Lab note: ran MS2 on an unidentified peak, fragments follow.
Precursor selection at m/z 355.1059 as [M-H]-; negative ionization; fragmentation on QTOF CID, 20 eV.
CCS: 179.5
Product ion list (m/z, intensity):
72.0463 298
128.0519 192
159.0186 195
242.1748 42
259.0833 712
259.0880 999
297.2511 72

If [M-H]- is correct, the neutral compound is 355.1059 + 1.0073 = 356.1132 Da.
Of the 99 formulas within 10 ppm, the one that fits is C12H19F3N4O3S (+0.5 ppm, RDBE 4).
How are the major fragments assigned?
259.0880 C9H15N4O3S-, loss of C3H3F3
128.0519 C6H7FNO-, loss of C6H11F2N3O2S
72.0463 C3H6NO-, loss of C9H12F3N3O2S
Substructure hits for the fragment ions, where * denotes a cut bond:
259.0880 *N(C)C(=O)CCNS(=O)(=O)c1cn(C)c(C)n1
Confirmed: C(CN(C)C(=O)CCNS(=O)(=O)c1cn(C)c(C)n1)C(F)(F)F (C12H19F3N4O3S).
